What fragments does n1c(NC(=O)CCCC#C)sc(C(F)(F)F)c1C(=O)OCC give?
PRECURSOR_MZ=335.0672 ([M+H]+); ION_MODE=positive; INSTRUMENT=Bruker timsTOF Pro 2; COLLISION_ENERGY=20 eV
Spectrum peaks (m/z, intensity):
HIGH [> 30 %]: 194.9840, 241.0259, 289.0257. MID [5–30 %]: 212.9942, 235.0153, 247.0162, 261.0309, 335.0679.
